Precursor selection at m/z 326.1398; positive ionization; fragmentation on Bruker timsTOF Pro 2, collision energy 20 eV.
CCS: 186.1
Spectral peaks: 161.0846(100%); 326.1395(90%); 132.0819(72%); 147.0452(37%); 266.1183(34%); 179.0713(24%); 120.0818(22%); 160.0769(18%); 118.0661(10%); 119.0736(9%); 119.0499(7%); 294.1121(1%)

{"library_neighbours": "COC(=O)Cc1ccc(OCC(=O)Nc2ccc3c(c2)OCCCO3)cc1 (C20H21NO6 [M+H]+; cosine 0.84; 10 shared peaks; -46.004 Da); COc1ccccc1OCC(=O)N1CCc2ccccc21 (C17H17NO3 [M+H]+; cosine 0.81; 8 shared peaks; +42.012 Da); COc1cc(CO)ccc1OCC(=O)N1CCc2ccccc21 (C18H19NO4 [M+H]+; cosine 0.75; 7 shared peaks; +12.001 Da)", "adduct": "[M+H]+", "neutral_mass": "325.1314", "candidate_formulas": "C20H15N5 (-0.7 ppm), C19H19NO4 (+3.4 ppm), C9H17F2N7O4 (+4.7 ppm), C19H20ClN3 (-6.3 ppm); 42 CHNOPSFCl formulas within 10 ppm", "formula": "C19H19NO4", "precursor_ion": "C19H20NO4+", "fragments": "161.0846 C10H11NO+; 147.0452 C9H7O2+; 132.0819 C9H10N+", "smiles": "COC(=O)Cc1ccc(OCC(=O)N2CCc3ccccc32)cc1"}
